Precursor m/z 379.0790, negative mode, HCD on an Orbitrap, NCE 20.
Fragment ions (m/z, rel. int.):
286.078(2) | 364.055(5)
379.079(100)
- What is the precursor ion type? [M-H]-
- Calc. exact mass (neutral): 380.0864
- Formulas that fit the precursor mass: C17H20N2O4S2 (-0.5 ppm), C16H22ClFO5S (+0.6 ppm), C11H19F3N2O7S (-0.6 ppm), C10H23ClFN4O4PS (+3.3 ppm), C25H13FO3 (+3.7 ppm); 88 CHNOPSFCl formulas within 5 ppm
- What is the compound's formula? C17H20N2O4S2
- Functional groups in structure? amide, methoxy, aniline nitrogen, sulfonamide, benzene ring, thiophene
- SMILES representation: COc1ccc(NC(=O)c2csc3c2CCCC3)cc1NS(C)(=O)=O
